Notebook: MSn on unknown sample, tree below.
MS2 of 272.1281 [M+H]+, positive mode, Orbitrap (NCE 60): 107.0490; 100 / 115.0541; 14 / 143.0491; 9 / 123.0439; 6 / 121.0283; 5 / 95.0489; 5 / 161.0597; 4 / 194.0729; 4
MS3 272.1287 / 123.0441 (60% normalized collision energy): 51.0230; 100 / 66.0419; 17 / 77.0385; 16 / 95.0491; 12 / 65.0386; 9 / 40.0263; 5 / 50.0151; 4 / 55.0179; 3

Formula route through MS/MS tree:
C16H18NO3+, minus C9H11NO gives C7H7O2+
FORMULA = C16H17NO3
SMILES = Oc1cc2c(cc1O)C(Cc1ccc(O)cc1)NCC2
NAME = Norcoclaurine
REPORTED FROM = Gnetum parvifolium, Nelumbo nucifera, Gnetum montanum and 4 more
